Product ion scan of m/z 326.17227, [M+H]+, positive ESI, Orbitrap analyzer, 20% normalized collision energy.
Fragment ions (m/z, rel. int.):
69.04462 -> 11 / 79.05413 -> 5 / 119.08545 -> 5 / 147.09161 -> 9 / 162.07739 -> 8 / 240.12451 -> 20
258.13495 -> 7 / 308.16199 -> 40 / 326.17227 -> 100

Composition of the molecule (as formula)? C16H19N7O. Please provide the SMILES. OC1CC(Cn2cccn2)CC1Nc1nccc(-n2ccnc2)n1.
